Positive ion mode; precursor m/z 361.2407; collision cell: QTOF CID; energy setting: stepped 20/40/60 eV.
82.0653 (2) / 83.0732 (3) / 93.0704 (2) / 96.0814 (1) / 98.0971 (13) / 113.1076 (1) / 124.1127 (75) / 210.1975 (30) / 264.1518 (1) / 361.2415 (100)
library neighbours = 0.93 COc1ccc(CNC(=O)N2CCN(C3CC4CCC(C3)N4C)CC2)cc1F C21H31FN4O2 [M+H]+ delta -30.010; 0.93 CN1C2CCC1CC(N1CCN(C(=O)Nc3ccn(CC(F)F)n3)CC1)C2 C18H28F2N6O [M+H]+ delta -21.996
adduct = [M+H]+
neutral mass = 360.2325
candidate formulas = C20H29FN4O (+2.5 ppm), C12H28N10O3 (-3.2 ppm), C20H37FS2 (+3.8 ppm), C15H32N6O2S (+7.4 ppm); 23 CHNOPSFCl formulas within 10 ppm
formula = C20H29FN4O
fragments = 210.1975 C12H24N3+, 124.1127 C8H14N+, 98.0971 C6H12N+
groups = tertiary amine, urea, benzene ring, piperidine, piperazine, pyrrolidine, aryl fluoride
smiles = CN1C2CCC1CC(N1CCN(C(=O)NCc3cccc(F)c3)CC1)C2
name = N-[(3-fluorophenyl)methyl]-4-{8-methyl-8-azabicyclo[3.2.1]octan-3-yl}piperazine-1-carboxamide
